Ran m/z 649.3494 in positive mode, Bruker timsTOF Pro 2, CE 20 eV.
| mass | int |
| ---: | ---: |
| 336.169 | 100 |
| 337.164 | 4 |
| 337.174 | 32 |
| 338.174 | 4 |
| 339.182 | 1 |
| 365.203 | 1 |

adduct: [2M+Na]+
formula: C18H23N3O2
